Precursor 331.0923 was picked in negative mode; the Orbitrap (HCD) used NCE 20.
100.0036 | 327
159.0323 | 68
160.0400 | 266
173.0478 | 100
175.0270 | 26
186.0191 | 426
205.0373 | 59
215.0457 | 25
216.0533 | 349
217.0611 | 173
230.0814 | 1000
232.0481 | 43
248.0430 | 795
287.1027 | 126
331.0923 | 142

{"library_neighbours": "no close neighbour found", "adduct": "[M-H]-", "candidate_formulas": "C8H19F2N6O2PS (0.0 ppm), C11H17ClN6O4 (-1.2 ppm), C16H16N2O6 (-3.8 ppm), C12H12N8O4 (+4.3 ppm), C19H18ClFO2 (+4.9 ppm); 39 CHNOPSFCl formulas within 5 ppm", "formula": "C16H16N2O6", "precursor_ion": "C16H15N2O6-", "class": "Carboxylic acids and derivatives / Amino acids, peptides, and analogues", "groups": "carboxylic acid; amide; benzene ring; pyridine", "name": "Desidustat", "smiles": "O=C(O)CNC(=O)c1c(O)c2ccccc2n(OCC2CC2)c1=O"}
